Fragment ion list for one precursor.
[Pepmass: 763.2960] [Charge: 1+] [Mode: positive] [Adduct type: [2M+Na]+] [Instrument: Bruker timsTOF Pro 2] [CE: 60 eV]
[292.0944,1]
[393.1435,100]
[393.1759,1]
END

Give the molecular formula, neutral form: C20H22N2O5. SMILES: CCOc1ccccc1C(CC(=O)Nc1ccc(C(=O)O)cc1)NC(C)=O.
